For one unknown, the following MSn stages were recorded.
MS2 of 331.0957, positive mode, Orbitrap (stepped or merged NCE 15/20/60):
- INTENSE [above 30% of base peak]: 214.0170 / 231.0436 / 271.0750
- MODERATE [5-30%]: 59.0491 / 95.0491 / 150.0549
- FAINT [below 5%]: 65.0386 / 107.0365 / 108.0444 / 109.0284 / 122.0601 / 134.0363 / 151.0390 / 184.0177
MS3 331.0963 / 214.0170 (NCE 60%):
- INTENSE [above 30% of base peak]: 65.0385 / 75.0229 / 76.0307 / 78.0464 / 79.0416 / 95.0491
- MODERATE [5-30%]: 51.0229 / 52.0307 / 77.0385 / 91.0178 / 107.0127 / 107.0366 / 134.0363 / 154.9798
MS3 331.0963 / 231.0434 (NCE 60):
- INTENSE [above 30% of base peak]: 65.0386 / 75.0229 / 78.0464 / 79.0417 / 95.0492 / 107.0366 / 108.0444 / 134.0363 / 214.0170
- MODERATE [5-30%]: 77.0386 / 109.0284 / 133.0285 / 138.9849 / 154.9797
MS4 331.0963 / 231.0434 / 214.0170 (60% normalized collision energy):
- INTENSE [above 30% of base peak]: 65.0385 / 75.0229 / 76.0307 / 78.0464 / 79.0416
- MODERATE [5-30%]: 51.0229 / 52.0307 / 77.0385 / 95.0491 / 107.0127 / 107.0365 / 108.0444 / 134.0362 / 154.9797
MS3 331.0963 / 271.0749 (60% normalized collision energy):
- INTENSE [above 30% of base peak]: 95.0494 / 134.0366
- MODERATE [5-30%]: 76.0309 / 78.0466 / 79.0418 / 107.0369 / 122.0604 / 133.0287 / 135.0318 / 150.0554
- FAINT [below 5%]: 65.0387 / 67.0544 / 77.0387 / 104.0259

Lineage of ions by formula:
C13H19N2O6S+, minus C5H11NO2 gives C8H8NO4S+
C13H19N2O6S+, minus C5H8O2 gives C8H11N2O4S+, minus H3N gives C8H8NO4S+
C13H19N2O6S+, minus C2H4O2 gives C11H15N2O4S+
What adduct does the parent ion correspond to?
[M+H]+
Based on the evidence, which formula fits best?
C13H18N2O6S
Which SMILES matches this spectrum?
O=S(=O)(NC(C)(C)CC(=O)O)c1ccc(OC)c(C(N)=O)c1
